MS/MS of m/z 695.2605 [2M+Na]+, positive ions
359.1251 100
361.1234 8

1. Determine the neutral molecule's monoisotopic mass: 336.1353
2. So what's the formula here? C16H21ClN4O2
3. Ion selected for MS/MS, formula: C32H42Cl2N8NaO4+
4. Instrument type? Bruker timsTOF Pro 2
5. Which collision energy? 40 eV
6. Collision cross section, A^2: 259.0
